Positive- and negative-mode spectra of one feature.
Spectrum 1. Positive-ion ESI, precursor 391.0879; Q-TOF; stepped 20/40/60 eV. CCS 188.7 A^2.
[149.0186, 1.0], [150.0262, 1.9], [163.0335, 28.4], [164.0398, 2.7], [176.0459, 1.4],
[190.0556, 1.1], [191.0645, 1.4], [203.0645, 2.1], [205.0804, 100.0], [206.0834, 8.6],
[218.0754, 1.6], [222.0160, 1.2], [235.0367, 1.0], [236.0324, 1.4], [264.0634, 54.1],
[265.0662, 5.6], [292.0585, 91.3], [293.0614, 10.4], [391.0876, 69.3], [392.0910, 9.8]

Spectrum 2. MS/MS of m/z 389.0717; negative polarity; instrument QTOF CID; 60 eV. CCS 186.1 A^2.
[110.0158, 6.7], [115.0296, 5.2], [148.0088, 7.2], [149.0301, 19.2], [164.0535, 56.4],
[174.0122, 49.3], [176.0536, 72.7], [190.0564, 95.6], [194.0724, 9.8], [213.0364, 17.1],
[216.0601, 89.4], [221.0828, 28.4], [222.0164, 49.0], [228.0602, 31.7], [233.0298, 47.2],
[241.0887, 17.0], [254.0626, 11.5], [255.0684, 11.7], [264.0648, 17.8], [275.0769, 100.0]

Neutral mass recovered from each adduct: 390.0806 from 391.0879 as [M+H]+, 390.0790 from 389.0717 as [M-H]-.
formula	C15H17F3N4OS2
fragments	from the [M-H]- precursor, 222.0164 C9H8N3S2-; 216.0601 C11H10N3S-; 174.0122 C8H4N3S-
smiles	CC1CCc2c(sc3nc(SCC(=O)NCC(F)(F)F)nc(N)c23)C1
